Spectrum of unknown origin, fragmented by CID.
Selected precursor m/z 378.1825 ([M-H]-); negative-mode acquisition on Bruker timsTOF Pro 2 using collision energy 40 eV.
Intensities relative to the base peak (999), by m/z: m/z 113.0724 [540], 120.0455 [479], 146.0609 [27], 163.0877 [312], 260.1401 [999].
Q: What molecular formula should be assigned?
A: C22H25N3O3
Q: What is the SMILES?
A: O=C(NCCNC(=O)C1CCCN1C(=O)Cc1ccccc1)c1ccccc1
